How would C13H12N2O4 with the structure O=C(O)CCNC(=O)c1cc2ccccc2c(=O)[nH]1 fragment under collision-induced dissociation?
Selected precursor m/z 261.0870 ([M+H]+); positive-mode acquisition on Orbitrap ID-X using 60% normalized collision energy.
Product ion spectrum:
# high [>30%]
162.0550,89.0383,144.0443 [C9H6NO+]
# mid [5-30%]
117.0333,55.0176 [C3H3O+]
# low [<5%]
190.0499,135.0440
